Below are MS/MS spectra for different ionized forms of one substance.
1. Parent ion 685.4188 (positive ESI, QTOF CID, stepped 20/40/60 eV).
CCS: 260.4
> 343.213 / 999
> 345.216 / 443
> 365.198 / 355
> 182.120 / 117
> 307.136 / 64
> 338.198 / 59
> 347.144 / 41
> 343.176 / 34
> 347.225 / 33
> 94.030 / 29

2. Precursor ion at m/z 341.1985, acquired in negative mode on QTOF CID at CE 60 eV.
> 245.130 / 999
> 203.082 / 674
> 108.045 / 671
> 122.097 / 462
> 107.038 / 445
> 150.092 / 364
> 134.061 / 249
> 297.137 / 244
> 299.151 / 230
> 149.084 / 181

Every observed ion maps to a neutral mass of 342.2058 from 685.4188 as [2M+H]+, 342.2058 from 341.1985 as [M-H]-.
{"formula": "C19H26N4O2", "fragments": "from the [M-H]- precursor, 245.130 C14H17N2O2-, 203.082 C11H11N2O2-, 150.092 C9H12NO-, 122.097 C8H12N-, 108.045 C6H6NO-", "smiles": "CC(C)Cc1cc(C(=O)N2CCC(Cc3cnn(C)c3)C2)cc(O)n1", "name": "4-{3-[(1-methyl-1H-pyrazol-4-yl)methyl]pyrrolidine-1-carbonyl}-6-(2-methylpropyl)pyridin-2-ol"}
